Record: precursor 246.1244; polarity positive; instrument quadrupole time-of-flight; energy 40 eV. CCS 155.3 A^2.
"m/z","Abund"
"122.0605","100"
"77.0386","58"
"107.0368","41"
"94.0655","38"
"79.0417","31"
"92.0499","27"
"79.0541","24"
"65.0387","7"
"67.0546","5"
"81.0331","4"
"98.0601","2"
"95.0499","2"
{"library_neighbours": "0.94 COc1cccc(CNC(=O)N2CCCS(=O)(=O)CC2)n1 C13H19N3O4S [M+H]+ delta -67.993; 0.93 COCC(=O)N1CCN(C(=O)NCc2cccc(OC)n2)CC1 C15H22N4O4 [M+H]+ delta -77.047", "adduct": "[M+H]+", "neutral_mass": "245.1164", "candidate_formulas": "C8H18F3N3S (-0.9 ppm), C13H15N3O2 (+2.8 ppm), C11H20NO3P (-3.9 ppm), C12H20ClNO2 (-4.6 ppm), C8H16ClN7 (+6.3 ppm); 10 CHNOPSFCl formulas within 10 ppm", "formula": "C13H15N3O2", "fragments": "122.0605 C7H8NO+; 107.0368 C6H5NO+; 77.0386 C6H5+", "smiles": "COc1cccc(Cn2cnc(C)c(C)c2=O)n1"}
